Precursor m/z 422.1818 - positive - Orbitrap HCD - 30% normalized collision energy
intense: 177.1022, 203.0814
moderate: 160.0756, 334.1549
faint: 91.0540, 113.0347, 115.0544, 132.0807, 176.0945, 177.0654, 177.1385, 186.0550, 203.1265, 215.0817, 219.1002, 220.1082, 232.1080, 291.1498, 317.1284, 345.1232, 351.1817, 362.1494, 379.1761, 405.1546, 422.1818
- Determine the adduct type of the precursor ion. [M+H]+
- What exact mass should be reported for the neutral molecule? 421.1750
- Which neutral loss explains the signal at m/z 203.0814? C11H13N3O2
- Give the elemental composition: C22H23N5O4
- In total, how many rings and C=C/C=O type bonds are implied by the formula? 14
- What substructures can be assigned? lactam, imide, urea, benzene ring
- Connectivity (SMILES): c1(N2CCCC2=O)ccc(NC(=O)NCc2ccc(C3(C)NC(=O)NC3=O)cc2)cc1
